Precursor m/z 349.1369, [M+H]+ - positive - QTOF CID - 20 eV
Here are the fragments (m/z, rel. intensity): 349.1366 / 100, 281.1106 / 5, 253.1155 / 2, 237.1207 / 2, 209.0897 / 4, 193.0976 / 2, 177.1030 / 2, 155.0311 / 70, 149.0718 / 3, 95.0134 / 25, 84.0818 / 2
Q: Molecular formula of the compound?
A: C18H18F2N2O3
Q: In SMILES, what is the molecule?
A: Cc1cc(C(=O)N2CCCN(C(=O)c3ccoc3)CC2)c(F)cc1F
Q: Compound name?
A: 1-(2,4-difluoro-5-methylbenzoyl)-4-(furan-3-carbonyl)-1,4-diazepane
